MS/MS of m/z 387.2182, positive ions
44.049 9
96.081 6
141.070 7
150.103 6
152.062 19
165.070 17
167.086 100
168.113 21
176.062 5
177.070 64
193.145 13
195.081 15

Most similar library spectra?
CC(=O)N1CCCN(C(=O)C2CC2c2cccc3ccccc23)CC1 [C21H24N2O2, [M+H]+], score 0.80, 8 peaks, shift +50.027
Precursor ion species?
[M+H]+
What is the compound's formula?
C24H26N4O
Sum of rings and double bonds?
14
Predicted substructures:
amide; benzene ring
Structure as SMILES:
O=C(C1CC1c1ccc2ccccc2c1)N1CCn2c(nnc2C2CCCC2)C1
Instrument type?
Orbitrap ID-X
Energy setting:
60% (normalized)
